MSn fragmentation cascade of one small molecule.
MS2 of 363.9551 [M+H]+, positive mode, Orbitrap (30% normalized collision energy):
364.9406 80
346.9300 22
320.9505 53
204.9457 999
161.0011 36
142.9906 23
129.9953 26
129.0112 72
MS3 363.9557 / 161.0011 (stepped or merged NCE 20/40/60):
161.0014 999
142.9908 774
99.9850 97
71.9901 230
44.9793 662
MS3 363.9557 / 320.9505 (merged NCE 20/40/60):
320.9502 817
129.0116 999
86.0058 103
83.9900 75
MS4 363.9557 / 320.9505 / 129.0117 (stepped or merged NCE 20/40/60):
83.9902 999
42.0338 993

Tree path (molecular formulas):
C11H9BrF2N3O2S+, minus CHNO gives C10H8BrF2N2OS+, minus C6H3BrF2 gives C4H5N2OS+
Elemental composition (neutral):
C11H8BrF2N3O2S
Assigned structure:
NC(=O)c1c(OCc2c(F)cc(Br)cc2F)nsc1N
